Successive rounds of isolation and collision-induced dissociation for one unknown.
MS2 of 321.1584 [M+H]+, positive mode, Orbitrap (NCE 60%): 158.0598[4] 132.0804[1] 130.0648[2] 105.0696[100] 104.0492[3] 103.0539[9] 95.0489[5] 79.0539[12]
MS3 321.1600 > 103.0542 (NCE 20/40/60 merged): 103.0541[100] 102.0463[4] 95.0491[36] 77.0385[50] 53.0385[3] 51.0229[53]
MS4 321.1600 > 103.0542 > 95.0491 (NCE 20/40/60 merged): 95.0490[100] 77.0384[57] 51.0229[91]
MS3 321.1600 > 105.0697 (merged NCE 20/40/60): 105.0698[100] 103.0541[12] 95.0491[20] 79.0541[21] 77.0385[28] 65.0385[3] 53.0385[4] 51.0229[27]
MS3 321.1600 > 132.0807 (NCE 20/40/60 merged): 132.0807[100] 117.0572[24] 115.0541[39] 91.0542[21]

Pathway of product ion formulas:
C20H21N2O2+ -(C12H14N2O2)-> C8H7+
C20H21N2O2+ -(C12H12N2O2)-> C8H9+
C20H21N2O2+ -(C11H11NO2)-> C9H10N+
1. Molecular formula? C20H20N2O2
2. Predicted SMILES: C(Cc1conc1-c1ccccc1)C(=O)NCc1ccccc1C
3. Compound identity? N-[(2-METHYLPHENYL)METHYL]-3-(3-PHENYL-1,2-OXAZOL-4-YL)PROPANAMIDE
